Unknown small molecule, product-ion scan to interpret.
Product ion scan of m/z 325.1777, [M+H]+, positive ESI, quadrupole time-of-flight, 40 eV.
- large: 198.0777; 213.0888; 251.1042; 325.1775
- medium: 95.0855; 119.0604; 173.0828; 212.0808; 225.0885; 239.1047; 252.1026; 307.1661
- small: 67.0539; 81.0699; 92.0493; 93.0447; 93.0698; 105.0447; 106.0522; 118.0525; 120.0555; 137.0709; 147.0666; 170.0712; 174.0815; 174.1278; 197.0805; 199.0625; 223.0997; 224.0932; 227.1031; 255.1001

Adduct [M+H]+ -> M = 325.1777 - 1.0073 = 324.1704 Da
Note: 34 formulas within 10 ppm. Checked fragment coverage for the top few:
C17H20N6O +1.7 ppm, 99%
C15H25N4O2P -3.4 ppm, 94%
C16H25ClN4O -3.9 ppm, 92%
C16H24N2O5 +5.9 ppm, 89%
Going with C17H20N6O here - most fragments fit it, +1.7 ppm off, RDBE 11.
Interpreting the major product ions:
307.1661 C17H19N6+, loss of water (H2O)
255.1001 C12H11N6O+, loss of C5H10
251.1042 C13H11N6+, loss of C4H10O
239.1047 C12H11N6+, loss of C5H10O
225.0885 C11H9N6+, loss of C6H12O
213.0888 C10H9N6+, loss of C7H12O
198.0777 C10H8N5+, loss of C7H13NO
173.0828 C9H9N4+, loss of C8H12N2O
95.0855 C7H11+, loss of C10H10N6O
The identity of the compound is CC1(C)CCC(CNc2ccc3nnc(-c4cccnc4)n3n2)O1, formula C17H20N6O.
